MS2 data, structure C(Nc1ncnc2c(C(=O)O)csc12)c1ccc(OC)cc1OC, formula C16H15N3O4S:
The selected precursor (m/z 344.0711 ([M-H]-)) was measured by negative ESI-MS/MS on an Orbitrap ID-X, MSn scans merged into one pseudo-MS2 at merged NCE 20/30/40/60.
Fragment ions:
big peaks [> 30 %]	344.0701 [C16H14N3O4S-], 300.0806 [C15H14N3O2S-], 300.0447 [C14H10N3O3S-], 270.0342 [C13H8N3O2S-], 268.0547 [C14H10N3OS-], 252.0236 [C13H6N3OS-]
mid-size peaks [5–30 %]	284.0499 [C14H10N3O2S-], 254.0393 [C13H8N3OS-], 253.0313, 239.0158, 226.0444, 224.0287, 149.0053 [C6H3N3S-], 147.9976 [C6H2N3S-], 143.0251, 134.0248
